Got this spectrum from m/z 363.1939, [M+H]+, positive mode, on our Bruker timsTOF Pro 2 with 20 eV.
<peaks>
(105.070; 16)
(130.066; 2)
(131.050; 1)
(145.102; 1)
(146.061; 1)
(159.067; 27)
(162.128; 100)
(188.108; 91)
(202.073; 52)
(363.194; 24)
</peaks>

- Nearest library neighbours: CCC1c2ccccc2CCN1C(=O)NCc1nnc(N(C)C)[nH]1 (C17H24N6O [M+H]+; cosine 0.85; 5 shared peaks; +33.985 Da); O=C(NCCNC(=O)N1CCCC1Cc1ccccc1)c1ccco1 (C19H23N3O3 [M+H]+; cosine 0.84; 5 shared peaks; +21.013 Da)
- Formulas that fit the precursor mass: C18H31ClO5 (+1.7 ppm), C20H22N6O (+3.1 ppm), C16H27F5O3 (-3.9 ppm), C15H28FN4O3P (-4.6 ppm); 53 CHNOPSFCl formulas within 10 ppm
- Formula: C20H22N6O
- Suggested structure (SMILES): C=CCN(CCc1ccccc1)C(=O)NCc1cccnc1-n1cncn1
- Give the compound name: 3-(2-phenylethyl)-3-(prop-2-en-1-yl)-1-{[2-(1H-1,2,4-triazol-1-yl)pyridin-3-yl]methyl}urea
